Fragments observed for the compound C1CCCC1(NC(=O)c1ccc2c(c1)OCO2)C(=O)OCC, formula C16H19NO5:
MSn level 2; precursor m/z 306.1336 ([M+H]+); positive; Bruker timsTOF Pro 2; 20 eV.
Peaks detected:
{"mz": [149.024,232.097,260.092,306.133], "intensity": [100.0,23.0,8.6,3.0], "label": ["C8H5O3+","C13H14NO3+","C14H14NO4+","C16H20NO5+"]}
